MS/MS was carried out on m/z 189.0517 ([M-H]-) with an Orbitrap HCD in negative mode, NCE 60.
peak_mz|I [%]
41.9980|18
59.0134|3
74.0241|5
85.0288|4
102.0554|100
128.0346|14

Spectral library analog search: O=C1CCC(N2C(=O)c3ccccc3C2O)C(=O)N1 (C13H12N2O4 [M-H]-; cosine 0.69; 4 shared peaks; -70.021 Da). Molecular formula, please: C6H10N2O5. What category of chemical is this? Organic acids and derivatives > Carboxylic acids and derivatives > Amino acids, peptides, and analogues. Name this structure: Carglumic acid. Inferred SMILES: NC(=O)NC(CCC(=O)O)C(=O)O. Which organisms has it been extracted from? Homo sapiens, Caenorhabditis elegans.
